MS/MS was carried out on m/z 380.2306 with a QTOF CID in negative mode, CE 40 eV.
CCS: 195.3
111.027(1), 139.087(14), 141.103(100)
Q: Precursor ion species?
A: [M+HCOO]-
Q: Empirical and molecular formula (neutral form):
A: C17H29N5O2
Q: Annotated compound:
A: N-[3-(3,5-dimethyl-1H-pyrazol-1-yl)-2-methylpropyl]-3-acetamidopiperidine-1-carboxamide
Q: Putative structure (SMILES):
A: CC(=O)NC1CCCN(C(=O)NCC(C)Cn2nc(C)cc2C)C1
